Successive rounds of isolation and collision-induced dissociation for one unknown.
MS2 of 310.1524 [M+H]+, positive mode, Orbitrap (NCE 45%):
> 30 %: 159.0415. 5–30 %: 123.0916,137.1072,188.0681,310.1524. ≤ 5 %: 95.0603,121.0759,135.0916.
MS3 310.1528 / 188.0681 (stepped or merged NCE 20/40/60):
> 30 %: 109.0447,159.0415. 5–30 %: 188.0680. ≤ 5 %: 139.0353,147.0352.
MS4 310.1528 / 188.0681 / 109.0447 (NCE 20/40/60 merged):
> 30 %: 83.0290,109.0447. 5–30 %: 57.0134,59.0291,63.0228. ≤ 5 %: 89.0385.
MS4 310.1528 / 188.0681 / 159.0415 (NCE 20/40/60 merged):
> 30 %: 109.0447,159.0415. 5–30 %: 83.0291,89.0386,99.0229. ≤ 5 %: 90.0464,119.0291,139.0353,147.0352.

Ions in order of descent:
C16H19F3N3+, minus C7H10N2 gives C9H9F3N+, minus C2H3F2N gives C7H6F+
C16H19F3N3+, minus C7H10N2 gives C9H9F3N+, minus CH3N gives C8H6F3+
formula: C16H18F3N3
smiles: c1cc(C(F)(F)F)ccc1CN1CC(Cn2cc(C)cn2)C1
